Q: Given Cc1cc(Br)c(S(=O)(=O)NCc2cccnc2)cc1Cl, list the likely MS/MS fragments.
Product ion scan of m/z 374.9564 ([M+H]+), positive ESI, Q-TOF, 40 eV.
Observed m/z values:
intense (30-100%): 79.0422 [C5H5N+], 107.0613
moderate (5-30%): 80.0497 [C5H6N+], 92.0508, 93.0584, 108.0687 [C6H8N2+], 374.9520 [C13H13BrClN2O2S+]
faint (0-5%): 204.9236
